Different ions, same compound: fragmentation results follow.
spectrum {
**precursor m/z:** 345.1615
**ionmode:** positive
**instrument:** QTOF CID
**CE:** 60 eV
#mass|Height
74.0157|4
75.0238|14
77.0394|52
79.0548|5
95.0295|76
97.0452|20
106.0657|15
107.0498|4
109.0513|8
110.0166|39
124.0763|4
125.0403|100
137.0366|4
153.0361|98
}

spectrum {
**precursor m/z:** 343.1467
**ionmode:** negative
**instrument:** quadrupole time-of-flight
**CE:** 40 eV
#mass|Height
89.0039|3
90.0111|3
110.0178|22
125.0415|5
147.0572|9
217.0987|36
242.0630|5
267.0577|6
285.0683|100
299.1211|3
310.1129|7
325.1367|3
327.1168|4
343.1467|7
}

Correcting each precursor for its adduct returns 344.1542 from 345.1615 as [M+H]+; 344.1540 from 343.1467 as [M-H]-.
Question: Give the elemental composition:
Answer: C19H21FN2O3
Question: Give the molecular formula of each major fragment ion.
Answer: from the [M+H]+ precursor, 153.0361 C8H6FO2+, 125.0403 C7H6FO+, 110.0166 C6H3FO+, 97.0452 C6H6F+, 95.0295 C6H4F+
Question: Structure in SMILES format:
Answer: c1(NC(=O)C(C)C)ccc(C)c(NC(=O)c2ccc(F)c(OC)c2)c1
